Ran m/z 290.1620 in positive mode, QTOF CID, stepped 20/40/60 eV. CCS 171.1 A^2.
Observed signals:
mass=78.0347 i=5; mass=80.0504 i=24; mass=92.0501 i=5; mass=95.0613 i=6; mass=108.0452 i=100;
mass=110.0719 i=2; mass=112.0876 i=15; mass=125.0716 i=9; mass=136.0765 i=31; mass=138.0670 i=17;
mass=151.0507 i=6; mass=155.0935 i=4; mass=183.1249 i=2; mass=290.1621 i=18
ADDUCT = [M+H]+
FORMULA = C14H19N5O2
SMILES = CCOc1ncccc1CNC(=O)Nc1c(C)n[nH]c1C
NAME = 3-(3,5-dimethyl-1H-pyrazol-4-yl)-1-[(2-ethoxypyridin-3-yl)methyl]urea
